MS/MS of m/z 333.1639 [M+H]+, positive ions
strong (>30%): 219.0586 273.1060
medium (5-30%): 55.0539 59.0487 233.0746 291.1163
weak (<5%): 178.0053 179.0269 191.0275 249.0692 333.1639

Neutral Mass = 332.1558
Formula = C18H24N2O2S
Precursor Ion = C18H25N2O2S+
Fragments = 291.1163 C15H19N2O2S+, 273.1060 C15H17N2OS+, 219.0586 C11H11N2OS+, 59.0487 C3H7O+, 55.0539 C4H7+
Smiles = CC(C)(C)C1CCc2c(sc(NC(=O)C3CCCO3)c2C#N)C1
Instrument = Orbitrap ID-X
Collision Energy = 30% (normalized)
